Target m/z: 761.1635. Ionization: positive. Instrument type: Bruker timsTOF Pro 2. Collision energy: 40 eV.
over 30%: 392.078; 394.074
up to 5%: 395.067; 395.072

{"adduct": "[2M+Na]+", "formula": "C19H16ClN3O3", "rdbe": "13"}
